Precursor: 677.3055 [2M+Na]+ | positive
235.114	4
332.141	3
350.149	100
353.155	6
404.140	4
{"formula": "C18H21N3O3", "instrument": "Bruker timsTOF Pro 2", "collision_energy": "60 eV", "ccs": "248.6"}
